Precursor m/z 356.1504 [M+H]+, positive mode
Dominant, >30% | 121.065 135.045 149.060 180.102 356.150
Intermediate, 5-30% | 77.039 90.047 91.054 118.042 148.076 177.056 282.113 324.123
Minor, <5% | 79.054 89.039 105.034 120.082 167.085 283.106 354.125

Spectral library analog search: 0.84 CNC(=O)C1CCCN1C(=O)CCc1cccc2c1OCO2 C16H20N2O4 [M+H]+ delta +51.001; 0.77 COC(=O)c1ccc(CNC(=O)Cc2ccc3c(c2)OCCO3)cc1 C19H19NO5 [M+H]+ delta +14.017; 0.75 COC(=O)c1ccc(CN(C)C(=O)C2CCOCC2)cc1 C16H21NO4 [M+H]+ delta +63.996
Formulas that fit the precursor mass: C16H17F4N5 (+3.1 ppm), C20H21NO5 (+3.2 ppm), C12H26ClN5O3S (-3.8 ppm), C13H21F4N5S (-6.4 ppm); 60 CHNOPSFCl formulas within 10 ppm
What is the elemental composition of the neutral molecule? C20H21NO5
Determine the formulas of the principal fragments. 324.123 C19H18NO4+; 282.113 C17H16NO3+; 180.102 C10H14NO2+; 149.060 C9H9O2+; 148.076 C9H10NO+; 135.045 C8H7O2+; 121.065 C8H9O+; 77.039 C6H5+
Translate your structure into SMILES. COC(=O)c1ccc(CN(C)C(=O)CCc2ccc3c(c2)OCO3)cc1
Which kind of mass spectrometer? Bruker timsTOF Pro 2
Collision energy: 20/40/60 eV combined
CCS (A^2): 187.7
